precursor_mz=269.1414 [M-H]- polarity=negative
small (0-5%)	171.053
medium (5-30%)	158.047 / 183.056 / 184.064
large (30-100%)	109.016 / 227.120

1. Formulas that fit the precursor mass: C15H18N4O (+2.3 ppm), C15H26S2 (+4.0 ppm), C7H22N6O3S (+4.7 ppm), C10H18F4N4 (+7.1 ppm); 15 CHNOPSFCl formulas within 10 ppm
2. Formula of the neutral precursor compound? C15H18N4O
3. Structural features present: amide; benzene ring
4. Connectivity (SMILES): O=C(Nc1nnc[nH]1)c1ccc(C2CCCCC2)cc1
5. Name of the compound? 4-cyclohexyl-N-(4H-1,2,4-triazol-3-yl)benzamide
6. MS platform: Bruker timsTOF Pro 2
7. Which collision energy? 60 eV
8. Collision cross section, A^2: 172.1
